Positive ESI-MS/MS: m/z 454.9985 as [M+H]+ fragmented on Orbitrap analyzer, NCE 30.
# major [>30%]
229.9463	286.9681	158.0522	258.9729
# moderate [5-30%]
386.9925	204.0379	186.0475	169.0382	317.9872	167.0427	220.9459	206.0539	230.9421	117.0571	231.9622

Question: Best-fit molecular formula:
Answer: C14H11F4IN4O
Question: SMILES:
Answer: O=C(Cn1nc(C(F)F)cc1C(F)F)NN=Cc1cccc(I)c1
Question: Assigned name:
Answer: 2-[3,5-bis(difluoromethyl)-1H-pyrazol-1-yl]-N'-(3-iodobenzylidene)acetohydrazide
